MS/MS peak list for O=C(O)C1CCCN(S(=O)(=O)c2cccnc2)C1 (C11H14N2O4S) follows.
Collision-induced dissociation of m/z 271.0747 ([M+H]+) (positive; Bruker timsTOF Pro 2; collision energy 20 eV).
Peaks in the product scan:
mz,intensity,formula
271.0756,100,C11H15N2O4S+
253.0648,6,C11H13N2O3S+
225.0698,58,C10H13N2O2S+
171.0226,8,C6H7N2O2S+
144.0119,18,C5H6NO2S+
128.0712,93,C6H10NO2+
110.0608,3,C6H8NO+
96.0453,2,C5H6NO+
80.0501,3,C5H6N+
Collision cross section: 157.0
